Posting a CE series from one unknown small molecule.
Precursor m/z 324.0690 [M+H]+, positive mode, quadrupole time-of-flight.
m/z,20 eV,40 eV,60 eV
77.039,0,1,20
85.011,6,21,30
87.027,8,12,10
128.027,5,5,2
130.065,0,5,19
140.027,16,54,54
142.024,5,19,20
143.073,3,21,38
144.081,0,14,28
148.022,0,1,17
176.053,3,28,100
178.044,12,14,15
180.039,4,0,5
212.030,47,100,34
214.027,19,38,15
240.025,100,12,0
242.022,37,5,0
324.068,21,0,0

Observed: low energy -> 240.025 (C11H11ClNOS+) base peak; high energy -> 176.053 (C10H10NS+) base peak.
Formula	C13H14ClN5OS
Smiles	Cn1nnnc1SC1CCCN(c2ccccc2Cl)C1=O
Name	1-(2-chlorophenyl)-3-[(1-methyl-1H-1,2,3,4-tetrazol-5-yl)sulfanyl]piperidin-2-one
